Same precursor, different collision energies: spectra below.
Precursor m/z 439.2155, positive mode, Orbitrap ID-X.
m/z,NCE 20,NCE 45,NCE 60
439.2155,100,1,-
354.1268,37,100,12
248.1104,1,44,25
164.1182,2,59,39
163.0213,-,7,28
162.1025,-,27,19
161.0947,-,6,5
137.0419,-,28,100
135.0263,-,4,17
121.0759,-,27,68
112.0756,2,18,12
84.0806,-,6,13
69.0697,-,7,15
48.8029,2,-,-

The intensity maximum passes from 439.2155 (C24H31N4O2S+) at low energy to 137.0419 (C8H9S+) at high energy.
{"adduct": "[M+H]+", "formula": "C24H30N4O2S", "smiles": "C1CCCCN1C(=O)c1cc2c(s1)CCC(C(=O)N1CCN(c3ccccn3)CC1)C2", "name": "1-[2-(PIPERIDINE-1-CARBONYL)-4,5,6,7-TETRAHYDRO-1-BENZOTHIOPHENE-5-CARBONYL]-4-(PYRIDIN-2-YL)PIPERAZINE"}
